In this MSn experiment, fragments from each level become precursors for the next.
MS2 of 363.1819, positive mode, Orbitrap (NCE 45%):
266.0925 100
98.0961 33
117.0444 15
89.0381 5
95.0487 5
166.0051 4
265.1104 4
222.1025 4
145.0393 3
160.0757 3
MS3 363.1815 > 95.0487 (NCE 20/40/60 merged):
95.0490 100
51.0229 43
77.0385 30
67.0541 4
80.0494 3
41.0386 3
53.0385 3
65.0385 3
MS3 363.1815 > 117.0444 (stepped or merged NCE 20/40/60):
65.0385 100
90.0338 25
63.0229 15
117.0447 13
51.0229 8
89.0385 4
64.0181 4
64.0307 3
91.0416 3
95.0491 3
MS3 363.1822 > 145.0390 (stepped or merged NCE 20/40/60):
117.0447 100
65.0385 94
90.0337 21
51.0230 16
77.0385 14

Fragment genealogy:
C21H23N4O2+ -(C15H16N4O)-> C6H7O+
- What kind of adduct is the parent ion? [M+H]+
- Predicted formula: C21H22N4O2
- Which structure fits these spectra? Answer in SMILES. CC1CN(C(=O)c2nc(-c3ccccc3)n(-c3ccccc3)n2)CC(C)O1
